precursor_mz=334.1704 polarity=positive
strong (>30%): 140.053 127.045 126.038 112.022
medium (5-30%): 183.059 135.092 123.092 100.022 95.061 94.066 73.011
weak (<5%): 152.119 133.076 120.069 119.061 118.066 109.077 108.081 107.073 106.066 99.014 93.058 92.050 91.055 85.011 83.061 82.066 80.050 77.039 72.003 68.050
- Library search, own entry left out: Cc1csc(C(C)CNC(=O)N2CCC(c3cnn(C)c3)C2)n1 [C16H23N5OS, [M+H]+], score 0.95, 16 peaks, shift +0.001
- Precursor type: [M+H]+
- What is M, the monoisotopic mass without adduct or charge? 333.1623
- Formula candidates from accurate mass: C17H29Cl2NO (+1.5 ppm), C16H23N5OS (+2.4 ppm), C12H25F2NO7 (+9.6 ppm); 34 CHNOPSFCl formulas within 10 ppm
- Formula: C16H23N5OS
- MS2 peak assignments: 140.053 C7H10NS+; 127.045 C6H9NS+; 126.038 C6H8NS+; 112.022 C5H6NS+; 95.061 C5H7N2+
- RDBE: 8
- In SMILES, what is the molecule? N1(C(=O)NCC(C)c2ncc(C)s2)CCC(c2cnn(C)c2)C1
- Annotated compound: N-[2-(5-methyl-1,3-thiazol-2-yl)propyl]-3-(1-methyl-1H-pyrazol-4-yl)pyrrolidine-1-carboxamide
- Instrument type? Bruker timsTOF Pro 2
- Collision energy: 60 eV
- CCS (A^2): 183.0
